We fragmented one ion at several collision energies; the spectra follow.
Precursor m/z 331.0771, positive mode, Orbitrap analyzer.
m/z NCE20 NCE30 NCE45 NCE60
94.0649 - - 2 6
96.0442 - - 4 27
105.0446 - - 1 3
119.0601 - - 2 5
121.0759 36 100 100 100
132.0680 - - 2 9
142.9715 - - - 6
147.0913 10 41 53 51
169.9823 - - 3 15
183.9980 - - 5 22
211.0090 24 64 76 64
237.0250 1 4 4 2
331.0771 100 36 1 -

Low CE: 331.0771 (C16H16ClN4S+) most intense. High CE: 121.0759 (C7H9N2+) most intense.
1. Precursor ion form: [M+H]+
2. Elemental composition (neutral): C16H15ClN4S
3. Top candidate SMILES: Clc1cccc2sc(N3CCN(c4ccccn4)CC3)nc12
